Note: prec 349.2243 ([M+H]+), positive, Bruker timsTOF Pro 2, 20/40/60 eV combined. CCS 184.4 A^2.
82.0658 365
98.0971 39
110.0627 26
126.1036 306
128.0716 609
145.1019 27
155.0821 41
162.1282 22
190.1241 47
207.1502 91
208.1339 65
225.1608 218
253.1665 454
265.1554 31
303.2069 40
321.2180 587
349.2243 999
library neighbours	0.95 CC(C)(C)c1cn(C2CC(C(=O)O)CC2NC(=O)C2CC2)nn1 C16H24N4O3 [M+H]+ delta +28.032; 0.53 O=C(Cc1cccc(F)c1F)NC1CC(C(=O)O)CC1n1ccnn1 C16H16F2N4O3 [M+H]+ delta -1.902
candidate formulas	C18H28N4O3 (+2.5 ppm), C16H25FN8 (-4.6 ppm), C13H28F4N4O2 (+6.3 ppm), C23H28N2O (-9.0 ppm); 21 CHNOPSFCl formulas within 10 ppm
formula	C18H28N4O3
fragments	253.1665 C12H21N4O2+, 208.1339 C12H18NO2+, 190.1241 C12H16NO+, 128.0716 C6H10NO2+, 126.1036 C6H12N3+, 98.0971 C6H12N+, 82.0658 C5H8N+
rdbe	7
groups	carboxylic acid; amide
smiles	CC(C)(C)c1cn(C2CC(C(=O)O)CC2NC(=O)C2CCCC2)nn1
